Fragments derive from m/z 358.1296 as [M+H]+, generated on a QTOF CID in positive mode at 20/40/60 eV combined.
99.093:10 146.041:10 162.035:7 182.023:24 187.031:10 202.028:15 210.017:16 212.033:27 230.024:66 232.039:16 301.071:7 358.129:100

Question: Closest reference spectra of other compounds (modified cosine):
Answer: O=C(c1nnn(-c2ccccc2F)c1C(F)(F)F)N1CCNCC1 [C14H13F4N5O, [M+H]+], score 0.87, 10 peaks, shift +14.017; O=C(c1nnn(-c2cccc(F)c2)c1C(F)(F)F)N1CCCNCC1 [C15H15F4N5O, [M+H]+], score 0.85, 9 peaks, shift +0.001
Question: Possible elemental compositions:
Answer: C13H25Cl2N3O4 (+0.3 ppm), C15H15F4N5O (+2.9 ppm), C19H19NO6 (+3.0 ppm); 72 CHNOPSFCl formulas within 10 ppm
Question: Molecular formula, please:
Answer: C15H15F4N5O
Question: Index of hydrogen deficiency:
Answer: 9
Question: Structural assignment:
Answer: CC1CN(C(=O)c2nnn(-c3cccc(F)c3)c2C(F)(F)F)CCN1
